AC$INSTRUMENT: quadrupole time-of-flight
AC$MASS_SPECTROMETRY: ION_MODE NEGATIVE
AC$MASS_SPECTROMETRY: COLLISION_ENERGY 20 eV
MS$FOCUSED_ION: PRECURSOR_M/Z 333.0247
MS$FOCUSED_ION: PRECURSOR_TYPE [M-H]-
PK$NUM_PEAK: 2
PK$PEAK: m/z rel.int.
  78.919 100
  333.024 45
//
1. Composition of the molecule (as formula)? C15H15BrN2O2
2. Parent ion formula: C15H14BrN2O2-
3. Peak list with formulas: 78.919 Br-
4. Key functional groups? amide, benzene ring, pyridine, aryl bromide
5. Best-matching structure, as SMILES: Cc1cccc(CNC(=O)c2ccn(C)c(=O)c2)c1Br
